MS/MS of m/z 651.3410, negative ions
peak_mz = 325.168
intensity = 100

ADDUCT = [2M-H]-
NEUTRAL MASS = 326.1743
FORMULA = C18H22N4O2
INSTRUMENT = Bruker timsTOF Pro 2
COLLISION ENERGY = 20 eV
CCS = 255.9
